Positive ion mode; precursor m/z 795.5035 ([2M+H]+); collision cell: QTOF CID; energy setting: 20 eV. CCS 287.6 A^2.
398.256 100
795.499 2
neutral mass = 397.2478
formula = C22H31N5O2
fragments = 398.256 C22H32N5O2+
